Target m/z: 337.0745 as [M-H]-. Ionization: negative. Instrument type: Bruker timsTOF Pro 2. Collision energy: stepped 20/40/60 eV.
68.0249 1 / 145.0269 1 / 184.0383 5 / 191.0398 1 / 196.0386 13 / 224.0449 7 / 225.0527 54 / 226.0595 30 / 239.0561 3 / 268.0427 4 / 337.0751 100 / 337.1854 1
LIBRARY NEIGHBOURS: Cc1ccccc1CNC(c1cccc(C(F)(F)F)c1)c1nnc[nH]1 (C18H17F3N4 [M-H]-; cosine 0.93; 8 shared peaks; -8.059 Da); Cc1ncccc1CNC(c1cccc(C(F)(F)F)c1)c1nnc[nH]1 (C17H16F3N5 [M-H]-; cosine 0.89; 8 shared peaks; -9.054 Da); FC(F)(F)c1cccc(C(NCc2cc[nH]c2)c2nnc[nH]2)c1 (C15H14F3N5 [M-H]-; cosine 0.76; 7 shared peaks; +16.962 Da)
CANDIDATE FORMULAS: C15H13F3N4S (+1.4 ppm), C14H15ClF4N2O (+2.6 ppm), C12H15ClN8S (-3.3 ppm), C10H8F2N10O2 (+5.3 ppm); 101 CHNOPSFCl formulas within 10 ppm
FORMULA: C15H13F3N4S
GROUPS: secondary amine, benzene ring, thiophene, trifluoromethyl
SMILES: C(NCc1ccsc1)(c1cccc(C(F)(F)F)c1)c1nnc[nH]1
